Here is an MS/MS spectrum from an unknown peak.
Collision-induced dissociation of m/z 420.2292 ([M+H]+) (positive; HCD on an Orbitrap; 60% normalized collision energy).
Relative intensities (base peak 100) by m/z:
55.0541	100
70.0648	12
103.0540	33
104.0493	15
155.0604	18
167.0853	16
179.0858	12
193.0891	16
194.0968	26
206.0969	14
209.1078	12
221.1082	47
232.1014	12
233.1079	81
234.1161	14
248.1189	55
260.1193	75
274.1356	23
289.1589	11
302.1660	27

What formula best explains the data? C25H29N3O3
Suggested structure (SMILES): C(CCOCC(=O)O)CN(c1cnc(-c2ccccc2)c(-c2ccccc2)n1)C(C)C
